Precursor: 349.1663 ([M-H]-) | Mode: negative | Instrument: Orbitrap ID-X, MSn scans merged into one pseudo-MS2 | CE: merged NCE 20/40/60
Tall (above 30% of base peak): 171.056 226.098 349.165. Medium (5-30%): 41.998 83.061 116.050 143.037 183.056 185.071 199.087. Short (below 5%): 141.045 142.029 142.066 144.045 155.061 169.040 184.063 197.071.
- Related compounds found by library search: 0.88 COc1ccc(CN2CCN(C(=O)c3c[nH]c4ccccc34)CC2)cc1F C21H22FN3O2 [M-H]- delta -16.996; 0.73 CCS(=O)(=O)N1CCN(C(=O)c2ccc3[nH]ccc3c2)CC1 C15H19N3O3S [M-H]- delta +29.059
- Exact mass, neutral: 350.1743
- Provide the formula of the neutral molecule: C20H22N4O2
- Diagnostic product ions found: 41.998 = cyanate
- Functional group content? amide; methoxy; tertiary amine; benzene ring; pyridine; indole; piperazine
- Propose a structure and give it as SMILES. COc1ccc(CN2CCN(C(=O)c3c[nH]c4ccccc34)CC2)cn1
- Record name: 3-{4-[(6-METHOXYPYRIDIN-3-YL)METHYL]PIPERAZINE-1-CARBONYL}-1H-INDOLE
